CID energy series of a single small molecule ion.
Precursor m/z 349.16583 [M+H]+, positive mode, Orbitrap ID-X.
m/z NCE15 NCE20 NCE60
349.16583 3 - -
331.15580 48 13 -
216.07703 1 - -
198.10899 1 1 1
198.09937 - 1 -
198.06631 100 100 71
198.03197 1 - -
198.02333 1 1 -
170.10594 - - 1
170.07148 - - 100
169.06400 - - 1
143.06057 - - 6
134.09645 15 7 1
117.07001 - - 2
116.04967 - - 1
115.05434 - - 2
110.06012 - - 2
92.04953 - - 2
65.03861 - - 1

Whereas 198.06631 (C11H8N3O+) is the most intense fragment under gentle conditions, 170.07148 (C10H8N3+) prevails under harsh ones.
{"fragments": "331.15580 C20H19N4O+; 198.06631 C11H8N3O+; 170.07148 C10H8N3+; 134.09645 C9H12N+", "formula": "C20H20N4O2", "smiles": "CC(NC(=O)c1ccc(Nc2ncccn2)cc1)C(O)c1ccccc1"}
